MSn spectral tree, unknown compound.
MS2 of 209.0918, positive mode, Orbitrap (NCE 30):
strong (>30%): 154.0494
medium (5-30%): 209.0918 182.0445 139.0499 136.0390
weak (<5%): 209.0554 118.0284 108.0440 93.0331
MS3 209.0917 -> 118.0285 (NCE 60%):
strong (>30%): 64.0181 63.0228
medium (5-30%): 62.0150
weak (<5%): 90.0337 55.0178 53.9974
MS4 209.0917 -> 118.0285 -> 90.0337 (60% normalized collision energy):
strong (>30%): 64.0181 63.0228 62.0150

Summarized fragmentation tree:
C10H13N2O3+ -(C3H9NO2)-> C7H4NO+ -(CO)-> C6H4N+
Question: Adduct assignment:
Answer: [M+H]+
Question: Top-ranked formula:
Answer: C10H12N2O3
Question: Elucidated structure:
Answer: Cc1nc(C(=O)N(C)C)ccc1C(=O)O
